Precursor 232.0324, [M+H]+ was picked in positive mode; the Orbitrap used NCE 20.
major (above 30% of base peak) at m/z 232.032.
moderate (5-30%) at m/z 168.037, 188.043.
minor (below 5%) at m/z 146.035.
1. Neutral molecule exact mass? 231.0256
2. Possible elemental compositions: C13H7ClFN (+0.1 ppm), C6H9N5OS2 (+1.2 ppm), C8H4F3N3O2 (-1.9 ppm), C11H3F2N3O (+3.1 ppm), C10H8ClF2NO (-4.9 ppm); 9 CHNOPSFCl formulas within 5 ppm
3. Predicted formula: C8H4F3N3O2
4. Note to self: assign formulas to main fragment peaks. 188.043 C7H5F3N3+, 168.037 C7H4F2N3+
5. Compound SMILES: O=C(O)c1nnc2c(C(F)(F)F)cccn12
6. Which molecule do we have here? 8-(trifluoromethyl)-[1,2,4]triazolo[4,3-a]pyridine-3-carboxylic acid
